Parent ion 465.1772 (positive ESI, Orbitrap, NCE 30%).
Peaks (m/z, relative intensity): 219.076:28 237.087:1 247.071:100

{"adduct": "[M+H]+", "neutral_mass": "464.1696", "formula": "C24H24N4O6", "precursor_ion": "C24H25N4O6+", "class": "Organic acids and derivatives > Carboxylic acids and derivatives", "groups": "ester, amide, methoxy, benzene ring, indole, pyrimidine", "smiles": "COC(=O)C(Cc1c[nH]c2ccccc12)NC(=O)Cn1cnc2cc(OC)c(OC)cc2c1=O"}
